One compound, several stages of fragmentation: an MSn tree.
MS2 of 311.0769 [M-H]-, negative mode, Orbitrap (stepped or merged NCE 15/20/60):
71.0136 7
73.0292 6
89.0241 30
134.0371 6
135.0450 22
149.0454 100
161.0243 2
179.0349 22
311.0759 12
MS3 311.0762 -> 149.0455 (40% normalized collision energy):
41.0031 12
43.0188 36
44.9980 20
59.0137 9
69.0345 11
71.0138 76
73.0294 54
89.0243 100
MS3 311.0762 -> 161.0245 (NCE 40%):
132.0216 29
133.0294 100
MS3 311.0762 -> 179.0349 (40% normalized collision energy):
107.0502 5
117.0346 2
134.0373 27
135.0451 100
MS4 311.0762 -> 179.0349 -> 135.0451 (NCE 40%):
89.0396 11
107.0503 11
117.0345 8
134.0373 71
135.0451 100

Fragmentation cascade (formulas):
C14H15O8- -(C9H6O3)-> C5H9O5-
C14H15O8- -(C5H10O5)-> C9H5O3-
C14H15O8- -(C5H8O4)-> C9H7O4- -(CO2)-> C8H7O2-
Formula	C14H16O8
Smiles	CC(O)(C(=O)O)C(O)COC(=O)C=Cc1ccc(O)c(O)c1
Name	4-[(E)-3-(3,4-dihydroxyphenyl)prop-2-enoyl]oxy-2,3-dihydroxy-2-methylbutanoic acid
Reported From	Bidens pilosa
